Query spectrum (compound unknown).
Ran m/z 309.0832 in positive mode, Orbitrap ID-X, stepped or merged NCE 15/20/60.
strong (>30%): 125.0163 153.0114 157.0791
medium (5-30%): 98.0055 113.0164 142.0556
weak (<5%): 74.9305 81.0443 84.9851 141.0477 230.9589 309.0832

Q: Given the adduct [M+H]+, what is the neutral mass? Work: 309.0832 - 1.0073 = 308.0759 Da.
Candidate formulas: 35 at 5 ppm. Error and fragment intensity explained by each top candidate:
C10H14F2N4O3S +1.5 ppm, 99%
C13H16N4OS2 -2.0 ppm, 99%
C15H17ClN2OS +3.0 ppm, 99%
Tie-break: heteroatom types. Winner C13H16N4OS2 (-2.0 ppm, RDBE 8); runner-up C10H14F2N4O3S needs more element kinds.
Consistent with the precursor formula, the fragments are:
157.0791 C7H13N2S+, loss of C6H4N2OS
153.0114 C6H5N2OS+, loss of C7H12N2S
142.0556 C6H10N2S+, loss of C7H7N2OS
125.0163 C5H5N2S+, loss of C8H12N2OS
113.0164 C4H5N2S+, loss of C9H12N2OS
The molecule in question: N-(4-tert-butyl-1,3-thiazol-2-yl)-2-(2-pyrimidinylsulfanyl)acetamide (C13H16N4OS2), SMILES CC(C)(C)c1csc(NC(=O)CSc2ncccn2)n1.
